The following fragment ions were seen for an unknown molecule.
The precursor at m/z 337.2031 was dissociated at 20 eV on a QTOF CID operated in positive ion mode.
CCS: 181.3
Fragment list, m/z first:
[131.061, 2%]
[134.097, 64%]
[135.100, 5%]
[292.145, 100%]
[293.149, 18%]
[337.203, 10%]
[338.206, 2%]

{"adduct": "[M+H]+", "neutral_losses": "C2H7N (dimethylamine or ethylamine) to 292.145", "formula": "C20H24N4O", "rdbe": "11", "name": "N-[1-(dimethylamino)-1-phenylpropan-2-yl]-2-(1H-indazol-6-yl)acetamide", "smiles": "CC(NC(=O)Cc1ccc2cn[nH]c2c1)C(c1ccccc1)N(C)C"}
